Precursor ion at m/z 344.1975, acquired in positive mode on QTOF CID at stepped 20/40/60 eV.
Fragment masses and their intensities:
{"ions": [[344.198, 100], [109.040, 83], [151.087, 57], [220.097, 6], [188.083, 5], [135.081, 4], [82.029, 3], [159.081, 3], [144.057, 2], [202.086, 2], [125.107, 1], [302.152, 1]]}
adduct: [M+H]+
formula: C19H25N3O3
smiles: COc1cccc(C2CC(O)CN2C(=O)c2cnn(C(C)C)c2C)c1
name: 5-(3-methoxyphenyl)-1-[5-methyl-1-(propan-2-yl)-1H-pyrazole-4-carbonyl]pyrrolidin-3-ol
